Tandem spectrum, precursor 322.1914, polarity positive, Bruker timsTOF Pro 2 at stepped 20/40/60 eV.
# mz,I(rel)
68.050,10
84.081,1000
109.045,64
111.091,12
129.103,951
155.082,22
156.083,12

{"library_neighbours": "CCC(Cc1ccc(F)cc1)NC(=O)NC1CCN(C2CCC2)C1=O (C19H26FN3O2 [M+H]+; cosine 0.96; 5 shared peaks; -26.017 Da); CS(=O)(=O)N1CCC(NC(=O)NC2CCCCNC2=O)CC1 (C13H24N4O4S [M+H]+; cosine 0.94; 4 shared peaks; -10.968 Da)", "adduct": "[M+H]+", "neutral_mass": "321.1853", "formula": "C17H24FN3O2", "fragments": "129.103 C6H13N2O+, 109.045 C7H6F+, 84.081 C5H10N+", "groups": "lactam, urea, benzene ring, aryl fluoride", "smiles": "CC(C)(CNC(=O)NC1CCCCNC1=O)c1ccc(F)cc1"}
